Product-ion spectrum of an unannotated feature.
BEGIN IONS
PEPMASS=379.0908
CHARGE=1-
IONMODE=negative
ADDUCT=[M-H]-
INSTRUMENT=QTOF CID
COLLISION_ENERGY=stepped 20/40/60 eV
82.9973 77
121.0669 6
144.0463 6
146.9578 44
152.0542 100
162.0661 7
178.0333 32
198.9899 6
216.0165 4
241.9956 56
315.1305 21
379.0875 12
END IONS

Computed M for [M-H]-: 379.0908 + 1.0073 = 380.0981
Mass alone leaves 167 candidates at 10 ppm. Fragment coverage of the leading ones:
C10H19F3N4O6S +0.9 ppm, 96%
C16H20N4O3S2 +1.0 ppm, 100%
C13H21FN4O4S2 -2.0 ppm, 100%
Rather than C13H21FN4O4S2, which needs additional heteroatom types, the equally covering C16H20N4O3S2 is selected (+1.0 ppm, RDBE 9).
MS2 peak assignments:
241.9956 C9H8NO3S2-, loss of C7H11N3
178.0333 C9H8NOS-, loss of C7H11N3O2S
152.0542 C8H10NS-, loss of C8H9N3O3S
146.9578 C4H3O2S2-, loss of C12H16N4O
82.9973 C4H3S-, loss of C12H16N4O3S
Verdict: CC1CC(NC(=O)Nc2cn(C)nc2C2CC2)c2ccsc2S1(=O)=O (formula C16H20N4O3S2).
